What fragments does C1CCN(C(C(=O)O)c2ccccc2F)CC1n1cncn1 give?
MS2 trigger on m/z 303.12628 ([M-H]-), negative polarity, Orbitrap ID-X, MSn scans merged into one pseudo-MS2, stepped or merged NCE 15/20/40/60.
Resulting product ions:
mass_to_charge <- c(68.02508, 92.02677, 93.03461, 157.06469, 185.08327, 202.08747, 212.11933, 232.12561, 239.13035, 259.13715)
ab <- c(100, 2, 7, 3, 2, 33, 4, 3, 11, 27)
annotation <- c("C2H2N3-", NA, NA, NA, NA, "C12H12NO2-", NA, NA, "C14H15N4-", "C14H16FN4-")
